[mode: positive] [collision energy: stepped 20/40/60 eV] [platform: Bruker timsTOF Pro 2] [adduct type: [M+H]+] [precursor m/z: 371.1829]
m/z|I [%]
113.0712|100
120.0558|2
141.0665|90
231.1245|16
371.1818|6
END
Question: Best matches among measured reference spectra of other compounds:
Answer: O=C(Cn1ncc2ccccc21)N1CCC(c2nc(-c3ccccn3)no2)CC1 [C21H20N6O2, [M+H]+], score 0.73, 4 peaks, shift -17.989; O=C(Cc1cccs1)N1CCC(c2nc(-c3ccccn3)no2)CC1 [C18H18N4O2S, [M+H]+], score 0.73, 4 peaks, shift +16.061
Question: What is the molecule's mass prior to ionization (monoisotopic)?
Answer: 370.1753
Question: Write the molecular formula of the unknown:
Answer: C18H22N6O3
Question: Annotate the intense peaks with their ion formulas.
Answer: 231.1245 C12H15N4O+; 141.0665 C6H9N2O2+; 113.0712 C5H9N2O+
Question: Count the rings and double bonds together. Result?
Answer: 11
Question: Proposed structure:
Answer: O=C(CN1CCCNC1=O)N1CCC(c2nc(-c3ccccn3)no2)CC1
